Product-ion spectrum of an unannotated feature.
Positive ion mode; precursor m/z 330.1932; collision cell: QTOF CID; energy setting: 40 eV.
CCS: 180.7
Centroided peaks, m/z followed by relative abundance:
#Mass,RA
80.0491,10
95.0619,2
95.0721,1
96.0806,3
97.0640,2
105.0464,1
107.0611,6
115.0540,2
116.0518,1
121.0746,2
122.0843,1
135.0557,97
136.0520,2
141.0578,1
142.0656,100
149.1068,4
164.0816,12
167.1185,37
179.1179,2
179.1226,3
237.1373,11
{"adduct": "[M+H]+", "formula": "C17H23N5O2", "smiles": "CNc1ccc(C(=O)NCC2CCCOC2c2ccnn2C)cn1"}
